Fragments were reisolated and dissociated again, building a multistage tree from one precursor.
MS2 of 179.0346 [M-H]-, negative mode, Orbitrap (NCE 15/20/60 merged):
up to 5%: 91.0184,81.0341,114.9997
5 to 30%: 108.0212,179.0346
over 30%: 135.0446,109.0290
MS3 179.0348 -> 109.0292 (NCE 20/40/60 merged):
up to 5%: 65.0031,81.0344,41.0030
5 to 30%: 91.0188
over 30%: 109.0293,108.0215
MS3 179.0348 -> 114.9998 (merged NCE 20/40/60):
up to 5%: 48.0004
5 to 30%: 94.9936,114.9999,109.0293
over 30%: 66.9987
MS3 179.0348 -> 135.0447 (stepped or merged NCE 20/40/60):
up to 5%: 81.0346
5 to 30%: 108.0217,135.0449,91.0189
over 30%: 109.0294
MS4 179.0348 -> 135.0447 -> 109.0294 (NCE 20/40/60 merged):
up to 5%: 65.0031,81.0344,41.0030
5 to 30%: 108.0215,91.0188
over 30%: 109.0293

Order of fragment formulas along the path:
C9H7O4- -(C3H2O2)-> C6H5O2-
C9H7O4- -(CO2)-> C8H7O2- -(C2H2)-> C6H5O2-
Formula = C9H8O4
Smiles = O=C(O)C1COc2ccccc2O1
